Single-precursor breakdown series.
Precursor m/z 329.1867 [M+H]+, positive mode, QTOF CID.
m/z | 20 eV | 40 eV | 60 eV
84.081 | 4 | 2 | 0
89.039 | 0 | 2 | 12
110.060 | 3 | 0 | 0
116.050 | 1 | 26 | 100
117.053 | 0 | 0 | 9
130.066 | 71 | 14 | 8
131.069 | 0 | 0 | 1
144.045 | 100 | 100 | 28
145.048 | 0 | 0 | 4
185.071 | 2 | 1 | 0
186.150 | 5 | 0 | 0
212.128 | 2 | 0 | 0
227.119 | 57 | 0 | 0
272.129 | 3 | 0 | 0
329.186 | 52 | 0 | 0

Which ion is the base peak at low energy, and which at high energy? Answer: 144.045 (C9H6NO+) and 116.050 (C8H6N+), respectively.
State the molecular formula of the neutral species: C19H24N2O3
Predicted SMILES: O=C(c1cccc2cc[nH]c12)N1CCC(OCC2CCCO2)CC1
